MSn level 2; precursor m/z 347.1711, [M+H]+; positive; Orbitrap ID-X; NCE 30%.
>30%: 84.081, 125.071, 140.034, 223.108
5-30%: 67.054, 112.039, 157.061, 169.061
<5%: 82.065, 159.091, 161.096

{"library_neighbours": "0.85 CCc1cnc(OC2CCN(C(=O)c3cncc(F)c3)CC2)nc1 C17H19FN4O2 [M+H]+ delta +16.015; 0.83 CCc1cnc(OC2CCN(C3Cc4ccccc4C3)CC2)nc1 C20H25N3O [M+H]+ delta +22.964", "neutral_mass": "346.1641", "candidate_formulas": "C17H22N4O4 (-0.8 ppm), C16H30Cl2F2O (-1.0 ppm), C12H25F3N4O2S (-3.5 ppm), C11H28Cl2N6O2 (-3.6 ppm); 30 CHNOPSFCl formulas within 5 ppm", "formula": "C17H22N4O4", "fragments": "223.108 C11H15N2O3+; 169.061 C7H9N2O3+; 157.061 C6H9N2O3+; 140.034 C6H6NO3+; 125.071 C6H9N2O+; 112.039 C5H6NO2+; 84.081 C5H10N+; 67.054 C5H7+", "diagnostic_ions": "84.081 = tetrahydropyridinium (piperidine type)", "rdbe": "9", "groups": "amide, imide, piperidine, pyrimidine", "smiles": "CCc1cnc(OC2CCN(C(=O)CN3C(=O)CCC3=O)CC2)nc1"}
